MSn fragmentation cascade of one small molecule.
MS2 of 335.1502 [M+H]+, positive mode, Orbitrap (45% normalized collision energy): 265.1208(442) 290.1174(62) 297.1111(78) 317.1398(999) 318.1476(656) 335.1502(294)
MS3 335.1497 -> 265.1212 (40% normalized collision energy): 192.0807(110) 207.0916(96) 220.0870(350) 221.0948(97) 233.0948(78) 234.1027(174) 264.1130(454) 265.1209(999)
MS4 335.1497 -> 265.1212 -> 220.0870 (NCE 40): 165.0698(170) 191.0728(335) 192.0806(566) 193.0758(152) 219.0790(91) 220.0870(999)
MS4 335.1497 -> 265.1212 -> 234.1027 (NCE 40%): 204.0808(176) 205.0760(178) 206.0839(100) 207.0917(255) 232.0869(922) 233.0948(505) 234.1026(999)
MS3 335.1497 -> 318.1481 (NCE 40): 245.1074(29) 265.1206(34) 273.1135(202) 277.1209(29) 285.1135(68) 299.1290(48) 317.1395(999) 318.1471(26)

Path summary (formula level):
C19H19N4O2+ -(HO)-> C19H18N4O+
Formula: C19H18N4O2
Class: Benzenoids > Indanes
Smiles: OCCn1cc(-c2ccc3c(c2)CCC3=NO)c(-c2ccncc2)n1
